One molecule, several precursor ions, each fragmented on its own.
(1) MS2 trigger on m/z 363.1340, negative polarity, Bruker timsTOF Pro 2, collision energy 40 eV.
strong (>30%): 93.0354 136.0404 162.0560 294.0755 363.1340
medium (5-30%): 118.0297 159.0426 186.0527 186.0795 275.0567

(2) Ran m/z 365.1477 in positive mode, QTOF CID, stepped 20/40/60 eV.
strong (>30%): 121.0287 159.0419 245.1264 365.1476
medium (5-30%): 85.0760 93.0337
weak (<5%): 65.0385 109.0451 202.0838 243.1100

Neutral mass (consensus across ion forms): 364.1413 from 363.1340 as [M-H]-, 364.1404 from 365.1477 as [M+H]+
{"formula": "C19H19F3N2O2", "fragments": "from the [M-H]- precursor, 186.0527 C9H7F3N-, 162.0560 C9H8NO2-, 159.0426 C8H6F3-, 136.0404 C7H6NO2-, 118.0297 C7H4NO-", "smiles": "c1(C(F)(F)F)ccc(CN2CCN(C(=O)c3ccccc3O)CC2)cc1"}
